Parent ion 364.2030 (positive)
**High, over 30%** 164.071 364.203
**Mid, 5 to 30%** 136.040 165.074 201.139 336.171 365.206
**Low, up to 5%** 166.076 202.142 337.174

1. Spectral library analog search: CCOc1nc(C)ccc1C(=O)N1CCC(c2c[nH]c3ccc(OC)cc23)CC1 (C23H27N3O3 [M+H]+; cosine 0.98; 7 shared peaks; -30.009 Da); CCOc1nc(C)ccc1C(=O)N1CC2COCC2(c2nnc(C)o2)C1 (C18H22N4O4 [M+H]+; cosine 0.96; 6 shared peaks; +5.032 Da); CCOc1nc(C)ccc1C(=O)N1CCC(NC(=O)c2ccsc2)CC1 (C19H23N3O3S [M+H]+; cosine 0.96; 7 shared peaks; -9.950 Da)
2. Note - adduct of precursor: [M+H]+
3. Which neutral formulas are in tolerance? C22H25N3O2 (+2.9 ppm), C18H31ClFNO3 (-5.3 ppm), C15H30FN5S2 (+8.4 ppm), C20H24F3N3 (+9.6 ppm); 41 CHNOPSFCl formulas within 10 ppm
4. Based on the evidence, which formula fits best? C22H25N3O2
5. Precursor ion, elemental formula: C22H26N3O2+
6. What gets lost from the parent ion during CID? C2H4 (ethylene) to 336.171
7. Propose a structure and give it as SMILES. CCOc1nc(C)ccc1C(=O)N1CCC(c2c[nH]c3ccccc23)CC1
8. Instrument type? Bruker timsTOF Pro 2
9. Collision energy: 20 eV
10. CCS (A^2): 195.6
